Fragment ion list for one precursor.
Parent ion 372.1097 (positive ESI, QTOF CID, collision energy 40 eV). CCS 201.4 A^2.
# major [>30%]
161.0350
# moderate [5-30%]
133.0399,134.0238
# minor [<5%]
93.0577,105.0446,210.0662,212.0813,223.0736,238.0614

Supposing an [M+H]+ ion, M works out to 372.1097 - 1.0073 = 371.1024 Da.
10 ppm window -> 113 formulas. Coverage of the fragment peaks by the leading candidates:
C15H16F3N5OS -0.9 ppm, 100%
C17H14FN5O4 -1.5 ppm, 100%
C20H13N5O3 +1.6 ppm, 100%
C18H18N3O4P -2.9 ppm, 100%
C19H18ClN3O3 -3.4 ppm, 100%
Result: C20H13N5O3 (+1.6 ppm, RDBE 17). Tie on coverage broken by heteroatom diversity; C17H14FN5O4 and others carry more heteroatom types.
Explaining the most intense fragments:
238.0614 C13H8N3O2+, loss of C7H6N2O
212.0813 C12H10N3O+, loss of C8H4N2O2
161.0350 C8H5N2O2+, loss of C12H9N3O
134.0238 C7H4NO2+, loss of C13H10N4O
133.0399 C7H5N2O+, loss of C13H9N3O2
93.0577 C6H7N+, loss of C14H7N4O3
Substructure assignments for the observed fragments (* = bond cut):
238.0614 *C(=O)Nc1ccc(Oc2ccnc(C#N)c2)cc1
212.0813 *Nc1ccc(Oc2ccnc(C#N)c2)cc1
161.0350 *C(=O)c1cn[nH]c1-c1ccco1
134.0238 *Oc1ccc(NC(*)=O)cc1
Structure: N#Cc1cc(Oc2ccc(NC(=O)c3cn[nH]c3-c3ccco3)cc2)ccn1 (C20H13N5O3).
